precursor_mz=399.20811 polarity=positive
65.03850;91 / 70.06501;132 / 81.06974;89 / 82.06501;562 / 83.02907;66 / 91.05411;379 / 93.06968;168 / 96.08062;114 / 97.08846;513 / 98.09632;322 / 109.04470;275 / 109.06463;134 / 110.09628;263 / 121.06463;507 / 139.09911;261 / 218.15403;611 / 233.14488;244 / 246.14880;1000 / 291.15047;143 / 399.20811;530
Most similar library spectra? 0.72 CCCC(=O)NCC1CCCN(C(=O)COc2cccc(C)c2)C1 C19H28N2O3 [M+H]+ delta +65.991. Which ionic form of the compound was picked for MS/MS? [M+H]+. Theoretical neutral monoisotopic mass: 398.2006. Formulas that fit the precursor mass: C23H27FN2O3 (+0.7 ppm), C13H25F3N8O3 (+1.7 ppm), C18H28ClFN6O (+2.8 ppm), C11H30N10O2S2 (+3.4 ppm); 40 CHNOPSFCl formulas within 5 ppm. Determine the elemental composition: C23H27FN2O3. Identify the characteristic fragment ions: 109.04470 = fluorobenzyl; 91.05411 = benzyl/tropylium. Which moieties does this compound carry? amide; benzene ring; piperidine; aryl fluoride. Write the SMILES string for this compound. Cc1cccc(OCC(=O)N2CCCC(C)(C(=O)NCc3cccc(F)c3)C2)c1. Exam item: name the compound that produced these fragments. N-[(3-FLUOROPHENYL)METHYL]-3-METHYL-1-[2-(3-METHYLPHENOXY)ACETYL]PIPERIDINE-3-CARBOXAMIDE. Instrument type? Orbitrap ID-X, MSn scans merged into one pseudo-MS2. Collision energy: merged NCE 20/30/40/60.
